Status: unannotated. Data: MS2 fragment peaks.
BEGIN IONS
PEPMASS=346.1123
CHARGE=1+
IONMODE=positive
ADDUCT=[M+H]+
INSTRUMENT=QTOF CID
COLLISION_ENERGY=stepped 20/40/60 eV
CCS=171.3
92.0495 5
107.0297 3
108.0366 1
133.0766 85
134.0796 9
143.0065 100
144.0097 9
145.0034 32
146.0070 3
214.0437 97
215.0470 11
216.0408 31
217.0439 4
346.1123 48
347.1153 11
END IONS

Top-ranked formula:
C18H17ClFN3O
Proposed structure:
Cc1nc2ccccc2n1CCNC(=O)Cc1c(F)cccc1Cl
